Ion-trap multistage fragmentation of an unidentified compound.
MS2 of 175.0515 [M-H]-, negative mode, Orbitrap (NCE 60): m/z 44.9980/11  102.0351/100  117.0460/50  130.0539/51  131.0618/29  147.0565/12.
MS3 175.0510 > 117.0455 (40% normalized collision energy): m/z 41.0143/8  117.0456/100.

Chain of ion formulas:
C9H7N2O2- -(C2H2O2)-> C7H5N2-
1. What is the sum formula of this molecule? C9H8N2O2
2. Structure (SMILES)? c1ccc2c(c1)ncn2CC(=O)O
